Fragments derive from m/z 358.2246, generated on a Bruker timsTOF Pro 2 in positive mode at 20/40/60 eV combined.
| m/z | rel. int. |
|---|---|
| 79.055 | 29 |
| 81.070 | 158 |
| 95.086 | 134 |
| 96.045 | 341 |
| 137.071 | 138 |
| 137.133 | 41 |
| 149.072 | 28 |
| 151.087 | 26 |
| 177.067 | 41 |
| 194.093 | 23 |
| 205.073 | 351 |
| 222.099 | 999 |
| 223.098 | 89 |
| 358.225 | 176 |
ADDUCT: [M+H]+
FORMULA: C19H27N5O2
GROUPS: amide
SMILES: n1oc(Cn2nnc(C(=O)NC3CCC4CCCCC4C3)c2C)cc1C
NAME: N-(decahydronaphthalen-2-yl)-5-methyl-1-[(3-methyl-1,2-oxazol-5-yl)methyl]-1H-1,2,3-triazole-4-carboxamide
